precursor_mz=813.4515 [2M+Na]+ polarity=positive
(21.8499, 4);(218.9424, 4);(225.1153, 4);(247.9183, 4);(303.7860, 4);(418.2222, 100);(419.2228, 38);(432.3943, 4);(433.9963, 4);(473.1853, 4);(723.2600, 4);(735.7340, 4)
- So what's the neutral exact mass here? 395.2321
- Determine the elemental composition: C22H29N5O2
- Proposed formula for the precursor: C44H58N10NaO4+
- Instrument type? Bruker timsTOF Pro 2
- Which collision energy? 60 eV
- CCS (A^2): 270.9
